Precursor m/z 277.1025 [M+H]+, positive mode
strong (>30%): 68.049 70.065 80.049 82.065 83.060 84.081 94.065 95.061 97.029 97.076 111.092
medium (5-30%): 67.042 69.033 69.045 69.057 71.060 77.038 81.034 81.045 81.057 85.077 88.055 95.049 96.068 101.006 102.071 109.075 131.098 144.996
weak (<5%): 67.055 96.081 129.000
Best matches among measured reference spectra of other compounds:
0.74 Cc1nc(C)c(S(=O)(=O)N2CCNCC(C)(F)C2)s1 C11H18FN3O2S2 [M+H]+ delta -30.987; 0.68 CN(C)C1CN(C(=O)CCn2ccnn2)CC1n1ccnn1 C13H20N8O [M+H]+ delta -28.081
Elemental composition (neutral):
C11H17FN2O3S
Identify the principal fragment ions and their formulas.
97.076 C5H9N2+; 82.065 C5H8N+; 70.065 C4H8N+
Identify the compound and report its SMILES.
Cc1ccc(S(=O)(=O)N2CCNCC(C)(F)C2)o1
Name:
6-fluoro-6-methyl-1-[(5-methylfuran-2-yl)sulfonyl]-1,4-diazepane
MS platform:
Bruker timsTOF Pro 2
CE:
60 eV
Collision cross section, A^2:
159.4
